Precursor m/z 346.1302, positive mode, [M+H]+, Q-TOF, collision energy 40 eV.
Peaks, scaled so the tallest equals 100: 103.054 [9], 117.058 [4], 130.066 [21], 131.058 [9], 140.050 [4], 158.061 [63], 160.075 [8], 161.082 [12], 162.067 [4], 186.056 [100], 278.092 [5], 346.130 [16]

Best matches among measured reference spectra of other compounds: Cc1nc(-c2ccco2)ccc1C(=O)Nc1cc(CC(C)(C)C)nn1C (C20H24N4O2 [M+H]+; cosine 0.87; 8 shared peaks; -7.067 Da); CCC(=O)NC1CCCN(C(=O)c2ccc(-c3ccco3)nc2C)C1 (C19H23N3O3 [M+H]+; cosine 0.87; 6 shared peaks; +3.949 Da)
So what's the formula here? C19H15N5O2
Fragmentation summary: 278.092 C16H12N3O2+, 186.056 C11H8NO2+, 161.082 C8H9N4+, 160.075 C10H10NO+, 158.061 C10H8NO+, 140.050 C10H6N+, 130.066 C9H8N+, 117.058 C8H7N+
Putative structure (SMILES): Cc1nc(-c2ccco2)ccc1C(=O)Nc1ccc(-n2cccn2)nc1
Assigned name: 6-(furan-2-yl)-2-methyl-N-[6-(1H-pyrazol-1-yl)pyridin-3-yl]pyridine-3-carboxamide
